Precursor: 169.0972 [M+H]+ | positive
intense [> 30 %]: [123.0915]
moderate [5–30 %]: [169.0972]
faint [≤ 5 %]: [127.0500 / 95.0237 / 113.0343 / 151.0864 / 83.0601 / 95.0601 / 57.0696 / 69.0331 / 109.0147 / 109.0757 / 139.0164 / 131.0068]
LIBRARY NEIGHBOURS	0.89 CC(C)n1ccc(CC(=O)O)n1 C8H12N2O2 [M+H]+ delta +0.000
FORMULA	C8H12N2O2
FRAGMENTS	127.0500 C5H7N2O2+; 123.0915 C7H11N2+; 95.0237 C4H3N2O+
NEUTRAL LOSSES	CH2O2 (formic acid (or H2O + CO)) to 123.0915
SMILES	CCC(C(=O)O)n1nccc1C
INSTRUMENT	Orbitrap ID-X
COLLISION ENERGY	NCE 20
